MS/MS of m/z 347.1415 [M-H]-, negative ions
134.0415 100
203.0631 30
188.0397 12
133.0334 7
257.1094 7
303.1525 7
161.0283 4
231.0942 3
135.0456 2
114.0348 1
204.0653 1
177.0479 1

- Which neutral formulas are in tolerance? C10H23ClF2N6O3 (-0.1 ppm), C18H21FN2O4 (+0.7 ppm), C20H25ClO3 (-1.3 ppm), C12H27Cl2FN4O2 (-2.1 ppm), C15H28ClF3OS (-3.9 ppm); 66 CHNOPSFCl formulas within 10 ppm
- Candidate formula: C18H21FN2O4
- Molecular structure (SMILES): CCOC1CC(NC(=O)c2cc3cc(F)ccc3[nH]2)(C(=O)O)C1(C)C
- MS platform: Bruker timsTOF Pro 2
- Which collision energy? 40 eV
- Collision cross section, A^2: 184.5
